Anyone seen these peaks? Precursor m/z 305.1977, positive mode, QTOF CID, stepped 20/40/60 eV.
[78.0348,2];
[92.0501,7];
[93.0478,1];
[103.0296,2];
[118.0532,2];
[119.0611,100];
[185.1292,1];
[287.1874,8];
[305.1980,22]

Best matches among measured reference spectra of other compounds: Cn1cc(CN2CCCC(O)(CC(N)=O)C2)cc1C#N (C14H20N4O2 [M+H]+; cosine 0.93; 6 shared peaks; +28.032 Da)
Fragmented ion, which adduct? [M+H]+
Which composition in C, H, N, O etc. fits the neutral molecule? C16H24N4O2
Precursor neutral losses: H2O (water) to 287.1874
Which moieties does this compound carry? amide; alcohol; tertiary amine; nitrile; piperidine
Suggested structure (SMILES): C1CN(Cc2cc(C#N)n(C)c2)CC(O)(CC(=O)N(C)C)C1
